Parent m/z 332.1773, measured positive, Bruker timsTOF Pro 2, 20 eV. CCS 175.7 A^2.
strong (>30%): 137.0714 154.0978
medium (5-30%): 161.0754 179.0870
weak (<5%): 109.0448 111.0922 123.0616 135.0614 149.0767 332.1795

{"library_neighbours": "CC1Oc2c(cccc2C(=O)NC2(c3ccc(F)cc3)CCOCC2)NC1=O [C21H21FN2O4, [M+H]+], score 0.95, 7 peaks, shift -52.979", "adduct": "[M+H]+", "neutral_mass": "331.1696", "candidate_formulas": "C18H22FN3O2 (+1.3 ppm), C13H23ClFN7 (+3.8 ppm), C11H19F2N9O (+5.9 ppm); 35 CHNOPSFCl formulas within 10 ppm", "formula": "C18H22FN3O2", "precursor_ion": "C18H23FN3O2+", "smiles": "Cc1nn(C)c(C)c1C(=O)NC1(c2cccc(F)c2)CCOCC1"}
